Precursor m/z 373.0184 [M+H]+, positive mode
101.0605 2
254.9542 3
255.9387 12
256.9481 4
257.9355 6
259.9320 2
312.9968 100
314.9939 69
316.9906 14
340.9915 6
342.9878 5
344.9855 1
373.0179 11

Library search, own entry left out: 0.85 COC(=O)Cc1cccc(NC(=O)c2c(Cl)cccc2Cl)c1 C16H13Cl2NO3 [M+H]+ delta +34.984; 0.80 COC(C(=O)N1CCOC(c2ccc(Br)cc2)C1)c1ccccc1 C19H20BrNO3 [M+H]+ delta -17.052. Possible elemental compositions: C15H14Cl2N2O3S (+2.4 ppm), C11H13Cl2F2N4O2P (-2.7 ppm), C10H12F3N4O2PS2 (+5.3 ppm); 196 CHNOPSFCl formulas within 10 ppm. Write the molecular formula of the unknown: C15H14Cl2N2O3S. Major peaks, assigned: 340.9915 C14H11Cl2N2O2S+, 312.9968 C13H11Cl2N2OS+, 255.9387 C10H4Cl2NOS+, 254.9542 C10H5Cl2N2S+. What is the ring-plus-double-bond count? 9. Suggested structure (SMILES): COC(=O)C(C)(C)NC(=O)c1csc(-c2ccc(Cl)cc2Cl)n1. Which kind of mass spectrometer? Bruker timsTOF Pro 2. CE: 20 eV. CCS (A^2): 184.3.
